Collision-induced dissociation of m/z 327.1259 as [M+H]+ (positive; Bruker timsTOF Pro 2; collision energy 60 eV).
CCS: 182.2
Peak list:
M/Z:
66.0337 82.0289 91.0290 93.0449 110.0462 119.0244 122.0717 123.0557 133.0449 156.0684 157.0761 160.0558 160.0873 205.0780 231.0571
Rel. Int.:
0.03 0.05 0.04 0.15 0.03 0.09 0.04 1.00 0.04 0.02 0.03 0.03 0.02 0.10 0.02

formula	C17H15FN4O2
smiles	Cc1c(C(=O)Nc2ccc(Oc3cccc(F)c3)nc2)cnn1C
